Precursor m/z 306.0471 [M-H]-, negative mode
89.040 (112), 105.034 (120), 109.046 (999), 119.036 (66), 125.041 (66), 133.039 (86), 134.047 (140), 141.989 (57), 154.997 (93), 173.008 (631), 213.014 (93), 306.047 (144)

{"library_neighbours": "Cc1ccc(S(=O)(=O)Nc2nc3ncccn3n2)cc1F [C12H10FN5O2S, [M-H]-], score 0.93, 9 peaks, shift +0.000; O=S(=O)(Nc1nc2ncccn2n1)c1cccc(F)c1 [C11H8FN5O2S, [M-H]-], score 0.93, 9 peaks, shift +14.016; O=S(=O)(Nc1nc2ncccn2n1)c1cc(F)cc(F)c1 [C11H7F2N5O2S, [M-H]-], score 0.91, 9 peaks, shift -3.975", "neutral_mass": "307.0539", "candidate_formulas": "C11H17NO5S2 (-1.4 ppm), C12H10FN5O2S (+1.5 ppm), C15H9N5OS (+5.2 ppm); 61 CHNOPSFCl formulas within 10 ppm", "formula": "C12H10FN5O2S", "fragments": "173.008 C7H6FO2S-; 134.047 C5H4N5-; 109.046 C7H6F-", "groups": "sulfonamide; benzene ring; pyrimidine; aryl fluoride", "smiles": "N(c1nc2ncccn2n1)S(=O)(=O)c1cccc(F)c1C", "name": "3-fluoro-2-methyl-N-{[1,2,4]triazolo[1,5-a]pyrimidin-2-yl}benzene-1-sulfonamide", "instrument": "Bruker timsTOF Pro 2", "collision_energy": "40 eV", "ccs": "164.9"}
